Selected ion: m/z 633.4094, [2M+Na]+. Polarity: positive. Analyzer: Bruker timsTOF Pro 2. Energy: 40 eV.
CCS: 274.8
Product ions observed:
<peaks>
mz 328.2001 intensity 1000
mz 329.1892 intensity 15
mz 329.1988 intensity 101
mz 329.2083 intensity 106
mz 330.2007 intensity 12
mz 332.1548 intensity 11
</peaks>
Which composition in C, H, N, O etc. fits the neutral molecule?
C17H27N3O2
Annotate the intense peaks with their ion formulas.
328.2001 C17H27N3NaO2+
